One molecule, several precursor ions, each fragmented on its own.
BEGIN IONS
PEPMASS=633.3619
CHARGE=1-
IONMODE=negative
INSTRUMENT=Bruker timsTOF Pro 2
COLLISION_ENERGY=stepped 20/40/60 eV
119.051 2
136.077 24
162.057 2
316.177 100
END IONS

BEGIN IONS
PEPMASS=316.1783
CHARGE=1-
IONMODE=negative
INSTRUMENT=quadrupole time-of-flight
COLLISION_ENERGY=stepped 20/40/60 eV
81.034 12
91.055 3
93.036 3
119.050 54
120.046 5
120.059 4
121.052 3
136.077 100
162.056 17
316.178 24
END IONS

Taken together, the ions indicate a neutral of 317.1846 from 633.3619 as [2M-H]-, 317.1856 from 316.1783 as [M-H]-.
Molecular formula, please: C16H23N5O2. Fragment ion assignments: from the [M-H]- precursor, 162.056 C9H8NO2-; 136.077 C8H10NO-; 120.046 C7H6NO-; 119.050 C8H7O-; 91.055 C7H7-. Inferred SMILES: c1cc(NC(=O)NC(C)c2cccc(O)c2)nn1CCN(C)C.
